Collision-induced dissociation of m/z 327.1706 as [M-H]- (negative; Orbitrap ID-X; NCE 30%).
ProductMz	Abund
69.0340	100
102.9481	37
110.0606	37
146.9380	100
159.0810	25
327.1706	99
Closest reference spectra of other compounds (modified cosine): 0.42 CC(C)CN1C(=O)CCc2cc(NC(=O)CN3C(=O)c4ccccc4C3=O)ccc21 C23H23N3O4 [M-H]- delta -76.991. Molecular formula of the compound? C19H24N2O3. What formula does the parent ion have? C19H23N2O3-. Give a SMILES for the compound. N(CC1(c2ccccc2)CCOCC1)C(=O)Cc1c(C)noc1C.
